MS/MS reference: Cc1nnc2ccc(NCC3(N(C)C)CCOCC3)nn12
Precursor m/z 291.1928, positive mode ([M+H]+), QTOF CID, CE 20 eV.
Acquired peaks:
strong (>30%): 246.1353 291.1934
medium (5-30%): 97.0654 150.0781 142.1234
weak (<5%): 289.1782 216.1245
Ion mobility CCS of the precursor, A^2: 174.6
